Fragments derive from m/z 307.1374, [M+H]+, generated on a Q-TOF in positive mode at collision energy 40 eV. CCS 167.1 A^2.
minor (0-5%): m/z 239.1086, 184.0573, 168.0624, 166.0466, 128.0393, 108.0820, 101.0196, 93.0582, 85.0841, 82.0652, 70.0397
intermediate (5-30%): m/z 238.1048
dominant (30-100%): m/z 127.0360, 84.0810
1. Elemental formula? C15H16F2N4O
2. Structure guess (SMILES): O=C(Cc1ccc(F)c(F)c1)N1CCC(n2ccnn2)CC1
